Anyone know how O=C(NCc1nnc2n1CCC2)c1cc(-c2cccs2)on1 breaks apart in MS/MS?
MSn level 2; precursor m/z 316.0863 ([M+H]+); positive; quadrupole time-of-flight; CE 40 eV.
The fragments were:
# >30%
122.0718 [C6H8N3+], 165.0778 [C7H9N4O+]
# 5-30%
110.0717 [C5H8N3+], 177.9964 [C8H4NO2S+], 110.9905
# <5%
93.0576, 316.0855 [C14H14N5O2S+], 68.0498
Ion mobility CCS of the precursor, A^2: 178.5
